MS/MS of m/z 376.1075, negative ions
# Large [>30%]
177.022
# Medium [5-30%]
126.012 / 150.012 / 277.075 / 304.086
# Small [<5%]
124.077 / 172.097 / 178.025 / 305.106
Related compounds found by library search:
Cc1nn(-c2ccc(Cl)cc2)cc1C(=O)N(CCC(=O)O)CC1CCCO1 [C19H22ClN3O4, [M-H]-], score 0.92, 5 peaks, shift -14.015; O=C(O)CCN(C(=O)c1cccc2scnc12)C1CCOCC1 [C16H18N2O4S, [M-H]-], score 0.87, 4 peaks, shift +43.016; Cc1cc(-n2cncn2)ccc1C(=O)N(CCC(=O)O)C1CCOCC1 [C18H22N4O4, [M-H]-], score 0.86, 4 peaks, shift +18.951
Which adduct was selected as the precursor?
[M-H]-
Suggest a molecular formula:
C18H20ClN3O4
Q: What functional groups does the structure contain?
carboxylic acid, amide, benzene ring, pyrazole, aryl chloride
Translate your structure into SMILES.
O=C(O)CCN(C(=O)c1cnn(-c2ccc(Cl)cc2)c1)C1CCOCC1
MS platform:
Bruker timsTOF Pro 2
Which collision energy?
40 eV
Collision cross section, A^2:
192.7
